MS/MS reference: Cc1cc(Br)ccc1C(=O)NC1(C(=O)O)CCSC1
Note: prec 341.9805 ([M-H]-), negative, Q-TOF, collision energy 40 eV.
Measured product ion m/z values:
m/z 78.919 ab 74 ann Br-
m/z 168.965 ab 52 ann C7H6Br-
m/z 210.976 ab 33
m/z 212.978 ab 5 ann C8H8BrNO-
m/z 252.003 ab 100 ann C11H11BrNO-
